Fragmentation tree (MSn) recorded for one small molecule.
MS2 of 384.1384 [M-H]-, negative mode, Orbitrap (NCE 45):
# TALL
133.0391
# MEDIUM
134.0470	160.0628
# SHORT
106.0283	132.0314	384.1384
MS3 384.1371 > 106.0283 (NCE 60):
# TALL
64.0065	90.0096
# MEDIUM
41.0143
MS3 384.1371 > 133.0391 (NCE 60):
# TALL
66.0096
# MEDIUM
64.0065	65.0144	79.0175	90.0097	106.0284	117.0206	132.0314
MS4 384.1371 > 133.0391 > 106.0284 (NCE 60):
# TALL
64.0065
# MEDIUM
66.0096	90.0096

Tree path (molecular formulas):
C21H15FN7- -(C16H12FN2)-> C5H3N5- -(CHN)-> C4H2N4-
formula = C21H16FN7
smiles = CC(Nc1ncnc2nc[nH]c12)c1cc2ccc(F)cc2nc1-c1ccccn1
